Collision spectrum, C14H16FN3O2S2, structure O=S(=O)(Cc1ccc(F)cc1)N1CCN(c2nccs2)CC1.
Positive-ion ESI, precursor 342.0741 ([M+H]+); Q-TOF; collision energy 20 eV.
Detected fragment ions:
101.0168; 2 = C3H5N2S+ / 109.0450; 100 = C7H6F+ / 168.0594; 10 = C7H10N3S+ / 258.1064; 2 / 278.1127; 55 / 280.1093; 4 / 342.0743; 70 = C14H17FN3O2S2+
